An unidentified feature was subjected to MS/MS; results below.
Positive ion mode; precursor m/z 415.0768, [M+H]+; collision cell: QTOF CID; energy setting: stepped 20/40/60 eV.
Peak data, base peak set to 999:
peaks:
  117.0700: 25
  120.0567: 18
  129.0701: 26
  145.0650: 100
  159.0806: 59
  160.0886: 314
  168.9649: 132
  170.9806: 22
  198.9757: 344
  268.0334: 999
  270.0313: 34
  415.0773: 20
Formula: C19H19BrN4O2
Smiles: COc1ccc(Br)cc1C1CCCN1Cc1nc(-c2ccccn2)no1
